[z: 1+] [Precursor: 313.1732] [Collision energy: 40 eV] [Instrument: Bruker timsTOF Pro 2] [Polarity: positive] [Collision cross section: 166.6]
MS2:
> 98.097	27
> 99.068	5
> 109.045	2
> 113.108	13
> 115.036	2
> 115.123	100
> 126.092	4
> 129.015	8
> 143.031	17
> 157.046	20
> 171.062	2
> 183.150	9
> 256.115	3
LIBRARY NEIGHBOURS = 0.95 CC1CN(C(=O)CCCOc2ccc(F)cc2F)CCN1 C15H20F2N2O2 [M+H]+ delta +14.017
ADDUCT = [M+H]+
NEUTRAL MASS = 312.1649
FORMULA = C16H22F2N2O2
SMILES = CC1CN(C(=O)CCCOc2ccc(F)cc2F)CC(C)N1
NAME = 4-(2,4-difluorophenoxy)-1-(3,5-dimethylpiperazin-1-yl)butan-1-one
